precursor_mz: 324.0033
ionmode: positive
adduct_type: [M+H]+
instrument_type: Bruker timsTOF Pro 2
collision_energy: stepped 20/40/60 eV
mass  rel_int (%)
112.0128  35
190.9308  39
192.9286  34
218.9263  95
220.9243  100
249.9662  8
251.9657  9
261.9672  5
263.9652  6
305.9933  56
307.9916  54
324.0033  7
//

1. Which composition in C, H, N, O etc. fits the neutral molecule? C11H12BrF2NO3
2. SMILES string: CN(CC(O)CO)C(=O)c1cc(F)cc(Br)c1F
